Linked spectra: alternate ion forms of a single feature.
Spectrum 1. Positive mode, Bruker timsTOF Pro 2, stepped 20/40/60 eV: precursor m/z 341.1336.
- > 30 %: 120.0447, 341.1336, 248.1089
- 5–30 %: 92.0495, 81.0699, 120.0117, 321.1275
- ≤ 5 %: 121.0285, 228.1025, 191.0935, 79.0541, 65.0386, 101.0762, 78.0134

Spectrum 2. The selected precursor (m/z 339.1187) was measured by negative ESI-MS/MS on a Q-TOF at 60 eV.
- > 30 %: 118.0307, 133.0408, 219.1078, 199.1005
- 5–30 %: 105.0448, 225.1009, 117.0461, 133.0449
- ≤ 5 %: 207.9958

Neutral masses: 340.1263 from 341.1336 as [M+H]+; 340.1260 from 339.1187 as [M-H]-.
Formula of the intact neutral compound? C16H21FN2O3S
Base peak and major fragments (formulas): from the [M-H]- precursor, 199.1005 C13H13NO-
Please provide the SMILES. CS(C)(=O)=NC(=O)c1ccc(NC(=O)C2CCC(F)CC2)cc1
What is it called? N-[dimethyl(oxo)-lambda6-sulfanylidene]-4-(4-fluorocyclohexaneamido)benzamide
